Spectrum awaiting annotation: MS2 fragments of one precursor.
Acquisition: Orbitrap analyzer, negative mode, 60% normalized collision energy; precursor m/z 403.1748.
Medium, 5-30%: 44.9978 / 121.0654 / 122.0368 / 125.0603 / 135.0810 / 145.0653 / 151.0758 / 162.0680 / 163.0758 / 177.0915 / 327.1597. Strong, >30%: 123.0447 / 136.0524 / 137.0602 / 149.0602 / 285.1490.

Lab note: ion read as [M+HCOO]-, so M = 403.1748 - 44.9982 = 358.1766 Da.
Candidate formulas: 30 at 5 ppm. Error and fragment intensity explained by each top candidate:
C15H27N4O4P -1.1 ppm, 100%
C16H27ClN4O3 -1.6 ppm, 100%
C21H26O5 -4.0 ppm, 100%
Tie-break: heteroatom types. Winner C21H26O5 (-4.0 ppm, RDBE 9); runner-up C15H27N4O4P needs more element kinds.
Consistent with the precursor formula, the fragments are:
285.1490 C18H21O3-, loss of C4H6O4
149.0602 C9H9O2-, loss of C13H18O5
137.0602 C8H9O2-, loss of C14H18O5
136.0524 C8H8O2-, loss of C14H19O5
123.0447 C7H7O2-, loss of C15H20O5
Taken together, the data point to prednisone (C21H26O5; CC12C=CC(=O)C=C1CCC1C2C(=O)CC2(C)C1CCC2(O)C(=O)CO).
Compound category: Lipids and lipid-like molecules > Steroids and steroid derivatives > Hydroxysteroids
